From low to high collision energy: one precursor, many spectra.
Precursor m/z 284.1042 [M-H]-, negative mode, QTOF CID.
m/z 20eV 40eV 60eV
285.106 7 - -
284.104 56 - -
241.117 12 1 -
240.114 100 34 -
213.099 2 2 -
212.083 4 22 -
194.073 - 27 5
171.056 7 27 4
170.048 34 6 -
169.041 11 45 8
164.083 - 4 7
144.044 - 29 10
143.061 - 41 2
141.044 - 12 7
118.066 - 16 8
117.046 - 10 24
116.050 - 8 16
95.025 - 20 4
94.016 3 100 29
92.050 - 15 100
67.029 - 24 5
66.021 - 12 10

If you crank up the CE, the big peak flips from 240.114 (C14H14N3O-) to 92.050 (C6H6N-).
1. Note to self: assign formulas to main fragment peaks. 240.114 C14H14N3O-; 212.083 C12H10N3O-; 194.073 C12H8N3-; 171.056 C10H7N2O-; 170.048 C10H6N2O-; 169.041 C10H5N2O-; 143.061 C9H7N2-; 141.044 C9H5N2-
2. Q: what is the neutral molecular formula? C15H15N3O3
3. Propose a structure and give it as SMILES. N1(C(=O)c2cncn2-c2ccccc2)CCCC1C(=O)O
